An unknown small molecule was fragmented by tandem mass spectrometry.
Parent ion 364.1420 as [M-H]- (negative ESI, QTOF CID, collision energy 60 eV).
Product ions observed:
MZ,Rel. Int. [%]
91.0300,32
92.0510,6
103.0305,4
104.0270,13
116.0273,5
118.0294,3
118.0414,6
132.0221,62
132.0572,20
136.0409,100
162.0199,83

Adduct [M-H]- -> M = 364.1420 + 1.0073 = 365.1493 Da
Exam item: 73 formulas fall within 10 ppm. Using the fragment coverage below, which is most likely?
C19H19N5O3 +1.3 ppm, 100%
C16H20FN5O4 -1.8 ppm, 100%
C17H24N3O4P -3.2 ppm, 100%
C14H20ClN9O +3.7 ppm, 100%
C18H24ClN3O3 -3.7 ppm, 100%
Equal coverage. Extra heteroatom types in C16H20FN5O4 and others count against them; C19H19N5O3 stands (+1.3 ppm, RDBE 13).
Formulas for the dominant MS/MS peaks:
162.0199 C8H4NO3-, loss of C11H14N4
136.0409 C7H6NO2-, loss of C12H12N4O
132.0572 C7H6N3-, loss of C12H12N2O3
118.0414 C6H4N3-, loss of C13H14N2O3
116.0273 C6H2N3-, loss of C13H16N2O3
103.0305 C6H3N2-, loss of C13H15N3O3
92.0510 C6H6N-, loss of C13H12N4O3
Interpreted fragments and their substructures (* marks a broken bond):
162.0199 *C(=O)Cc1ccc([N+](=O)[O-])cc1
136.0409 *Cc1ccc([N+](=O)[O-])cc1
132.0572 *C(*)c1nnc2ccccn12
118.0414 *c1nnc2ccccn12
This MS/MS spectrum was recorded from O=C(Cc1ccc([N+](=O)[O-])cc1)N1CCCC(c2nnc3ccccn23)C1, which has the formula C19H19N5O3.
Stereo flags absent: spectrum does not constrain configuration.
